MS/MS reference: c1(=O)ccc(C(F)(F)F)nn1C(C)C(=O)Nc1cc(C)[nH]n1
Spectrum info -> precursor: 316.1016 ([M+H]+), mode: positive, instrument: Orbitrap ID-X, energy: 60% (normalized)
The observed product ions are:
strong (>30%): 165.027 [C5H4F3N2O+] 191.043 [C7H6F3N2O+]
medium (5-30%): 98.071 [C4H8N3+]
weak (<5%): 123.005 145.021 [C5H3F2N2O+] 150.016 171.036 [C7H5F2N2O+]
